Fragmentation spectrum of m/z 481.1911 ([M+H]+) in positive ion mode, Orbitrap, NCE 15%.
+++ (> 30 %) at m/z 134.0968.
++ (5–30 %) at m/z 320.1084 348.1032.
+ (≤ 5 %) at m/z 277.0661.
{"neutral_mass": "480.1831", "formula": "C25H28N4O4S", "smiles": "c1cc(C#N)ccc1S(=O)(=O)N1CCC(C(=O)NC(C)C(=O)N2CCCc3ccccc32)CC1", "name": "1-(4-CYANOBENZENESULFONYL)-N-[1-OXO-1-(1,2,3,4-TETRAHYDROQUINOLIN-1-YL)PROPAN-2-YL]PIPERIDINE-4-CARBOXAMIDE"}
